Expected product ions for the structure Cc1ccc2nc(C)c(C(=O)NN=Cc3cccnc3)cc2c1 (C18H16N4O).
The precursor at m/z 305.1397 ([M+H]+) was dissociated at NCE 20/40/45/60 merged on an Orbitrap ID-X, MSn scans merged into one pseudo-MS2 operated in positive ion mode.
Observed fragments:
strong (>30%): 305.140 [C18H17N4O+] 199.086 [C12H11N2O+] 156.081 [C11H10N+] 157.088 [C11H11N+]
medium (5-30%): 158.096 [C11H12N+] 184.076 [C12H10NO+] 141.057 [C10H7N+] 128.062 129.070 115.054 171.092 [C11H11N2+] 144.081 [C10H10N+] 183.092 [C12H11N2+] 130.065 140.049 [C10H6N+] 143.073 [C10H9N+] 103.054 114.046
weak (<5%): 91.054 201.102 [C12H13N2O+]
